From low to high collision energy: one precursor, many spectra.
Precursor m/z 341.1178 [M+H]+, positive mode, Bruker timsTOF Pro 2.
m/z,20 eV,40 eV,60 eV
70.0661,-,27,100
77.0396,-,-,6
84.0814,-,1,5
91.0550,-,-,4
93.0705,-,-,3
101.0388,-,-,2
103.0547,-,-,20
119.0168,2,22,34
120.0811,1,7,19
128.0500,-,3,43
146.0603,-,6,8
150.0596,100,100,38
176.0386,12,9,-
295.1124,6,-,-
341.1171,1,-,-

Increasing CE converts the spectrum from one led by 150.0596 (C5H12NO2S+) to one led by 70.0661 (C4H8N+).
fragments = 176.0386 C6H10NO3S+; 150.0596 C5H12NO2S+; 128.0500 C9H6N+; 120.0811 C8H10N+; 119.0168 C4H7O2S+; 103.0547 C8H7+; 70.0661 C4H8N+
formula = C15H20N2O5S
smiles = N(C(=O)N(C)C1CCS(=O)(=O)C1)C(Cc1ccccc1)C(=O)O
